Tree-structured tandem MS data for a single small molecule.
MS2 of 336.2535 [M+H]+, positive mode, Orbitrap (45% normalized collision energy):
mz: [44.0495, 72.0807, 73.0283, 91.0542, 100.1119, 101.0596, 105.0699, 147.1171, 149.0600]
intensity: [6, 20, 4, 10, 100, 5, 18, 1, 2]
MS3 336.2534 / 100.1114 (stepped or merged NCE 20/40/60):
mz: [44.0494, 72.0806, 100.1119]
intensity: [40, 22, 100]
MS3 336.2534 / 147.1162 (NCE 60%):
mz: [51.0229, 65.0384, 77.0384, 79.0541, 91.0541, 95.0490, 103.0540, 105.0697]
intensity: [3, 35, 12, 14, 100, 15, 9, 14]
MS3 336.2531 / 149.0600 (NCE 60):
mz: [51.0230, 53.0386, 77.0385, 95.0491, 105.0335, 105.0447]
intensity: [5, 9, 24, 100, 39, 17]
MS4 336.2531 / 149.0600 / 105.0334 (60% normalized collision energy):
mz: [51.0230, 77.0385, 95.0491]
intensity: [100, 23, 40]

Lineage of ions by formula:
C20H34NO3+, minus C14H20O3 gives C6H14N+
C20H34NO3+, minus C9H19NO3 gives C11H15+
Predicted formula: C20H33NO3. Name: Oxeladin. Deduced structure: CCN(CC)CCOCCOC(=O)C(CC)(CC)c1ccccc1.
